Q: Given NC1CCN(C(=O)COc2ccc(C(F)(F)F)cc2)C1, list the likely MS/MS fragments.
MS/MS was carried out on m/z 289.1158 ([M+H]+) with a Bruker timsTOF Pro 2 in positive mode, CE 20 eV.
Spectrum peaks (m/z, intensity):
127.0874; 152,
128.0949; 58,
175.0370; 179,
244.0954; 311,
261.0848; 43,
269.1100; 390,
272.0896; 68,
289.1164; 999
CCS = 167.6
